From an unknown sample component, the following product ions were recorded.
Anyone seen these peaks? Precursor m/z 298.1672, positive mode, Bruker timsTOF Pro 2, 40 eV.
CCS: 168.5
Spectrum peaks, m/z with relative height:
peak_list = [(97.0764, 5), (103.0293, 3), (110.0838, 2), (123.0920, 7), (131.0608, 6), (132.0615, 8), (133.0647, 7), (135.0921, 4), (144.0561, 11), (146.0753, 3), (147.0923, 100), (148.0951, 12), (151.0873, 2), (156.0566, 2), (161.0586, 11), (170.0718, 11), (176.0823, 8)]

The [M+H]+ assignment implies a neutral mass of 298.1672 - 1.0073 = 297.1599 Da.
19 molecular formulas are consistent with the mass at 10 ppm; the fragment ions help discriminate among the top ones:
C13H20FN5O2 -0.6 ppm, 78%
C8H21ClFN9 +2.3 ppm, 64%
C14H24N3O2P -2.3 ppm, 77%
C16H19N5O +3.2 ppm, 89%
C13H23N5OS -8.1 ppm, 78%
Fragment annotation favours C16H19N5O, with a +3.2 ppm error and RDBE of 10.
So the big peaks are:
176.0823 C9H10N3O+, loss of C7H10N2
170.0718 C10H8N3+, loss of C6H12N2O
161.0586 C8H7N3O+, loss of C8H13N2
147.0923 C9H11N2+, loss of C7H9N3O
144.0561 C8H6N3+, loss of C8H14N2O
135.0921 C8H11N2+, loss of C8H9N3O
131.0608 C8H7N2+, loss of C8H13N3O
123.0920 C7H11N2+, loss of C9H9N3O
97.0764 C5H9N2+, loss of C11H11N3O
Rough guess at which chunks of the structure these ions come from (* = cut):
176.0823 *C(CN(*)c1ncccc1C#N)OC
170.0718 *C1CC(*)N(c2ncccc2C#N)C1
123.0920 *CC(*)c1nc(C)c(C)[nH]1
97.0764 *c1nc(C)c(C)[nH]1
Hence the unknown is C(#N)c1cccnc1N1CC(OC)CC1c1nc(C)c(C)[nH]1, corresponding to C16H19N5O.
Without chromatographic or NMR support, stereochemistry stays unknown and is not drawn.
